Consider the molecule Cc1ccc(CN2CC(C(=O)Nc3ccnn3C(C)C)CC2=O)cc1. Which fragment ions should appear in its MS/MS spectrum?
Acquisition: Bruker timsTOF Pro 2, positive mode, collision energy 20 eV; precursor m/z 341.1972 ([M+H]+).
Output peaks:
105.0700 1.00; 134.0967 0.12; 166.0619 0.08; 207.0885 0.06; 208.1090 0.06; 249.1356 0.05; 299.1511 0.50; 341.1975 0.88
Ion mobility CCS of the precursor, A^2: 176.6
